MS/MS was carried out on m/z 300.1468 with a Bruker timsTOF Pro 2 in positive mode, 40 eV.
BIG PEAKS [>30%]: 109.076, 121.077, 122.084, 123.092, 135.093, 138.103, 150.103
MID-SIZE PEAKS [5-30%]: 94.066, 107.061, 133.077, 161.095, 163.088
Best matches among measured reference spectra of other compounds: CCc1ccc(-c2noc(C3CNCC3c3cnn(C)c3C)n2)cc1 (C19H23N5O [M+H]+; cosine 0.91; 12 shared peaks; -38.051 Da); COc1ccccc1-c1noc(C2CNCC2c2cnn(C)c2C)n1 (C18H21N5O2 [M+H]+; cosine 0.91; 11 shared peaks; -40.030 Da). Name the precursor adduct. [M+H]+. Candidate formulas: C13H22N3O3P (-1.2 ppm), C15H17N5O2 (+4.3 ppm), C10H18ClN9 (+7.2 ppm), C13H27Cl2NO2 (-7.9 ppm), C10H17F4N5O (+8.7 ppm); 26 CHNOPSFCl formulas within 10 ppm. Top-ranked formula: C15H17N5O2. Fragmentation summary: 150.103 C8H12N3+; 138.103 C7H12N3+; 123.092 C7H11N2+; 121.077 C7H9N2+; 109.076 C6H9N2+. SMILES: Cc1c(C2CNCC2c2nc(-c3ccco3)no2)cnn1C.
